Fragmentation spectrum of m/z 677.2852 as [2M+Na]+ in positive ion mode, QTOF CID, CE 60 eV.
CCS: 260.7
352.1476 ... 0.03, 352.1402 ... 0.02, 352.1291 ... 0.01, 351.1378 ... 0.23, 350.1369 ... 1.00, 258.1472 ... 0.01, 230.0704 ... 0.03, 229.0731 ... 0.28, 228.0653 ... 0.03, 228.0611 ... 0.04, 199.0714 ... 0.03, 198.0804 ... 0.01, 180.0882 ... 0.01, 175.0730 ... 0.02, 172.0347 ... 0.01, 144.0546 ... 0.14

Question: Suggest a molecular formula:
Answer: C19H21NO4
Question: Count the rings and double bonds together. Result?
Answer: 10
Question: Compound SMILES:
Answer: Cc1ccc(OC(C)C(=O)NCc2ccc3c(c2)OCO3)cc1C
Question: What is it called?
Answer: N-[(1,3-dioxaindan-5-yl)methyl]-2-(3,4-dimethylphenoxy)propanamide
